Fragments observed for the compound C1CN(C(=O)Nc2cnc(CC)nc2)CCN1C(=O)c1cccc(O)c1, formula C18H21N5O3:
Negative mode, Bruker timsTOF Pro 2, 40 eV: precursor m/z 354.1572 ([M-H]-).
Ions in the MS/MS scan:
#m/z|int
93.035|21
136.039|17
148.039|14
162.057|4
205.098|100
